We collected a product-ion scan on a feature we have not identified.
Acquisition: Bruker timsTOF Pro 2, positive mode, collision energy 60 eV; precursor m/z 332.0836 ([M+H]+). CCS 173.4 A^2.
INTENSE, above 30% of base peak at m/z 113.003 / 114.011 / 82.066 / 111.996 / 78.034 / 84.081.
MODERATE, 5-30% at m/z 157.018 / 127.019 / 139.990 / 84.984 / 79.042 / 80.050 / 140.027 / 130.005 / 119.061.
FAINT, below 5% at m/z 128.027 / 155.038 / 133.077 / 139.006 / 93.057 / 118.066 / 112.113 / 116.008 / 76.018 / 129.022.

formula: C13H18ClN3O3S
groups: amide, sulfonamide, pyridine, piperidine, aryl chloride
smiles: CCS(=O)(=O)N1CCC(NC(=O)c2ccncc2Cl)CC1
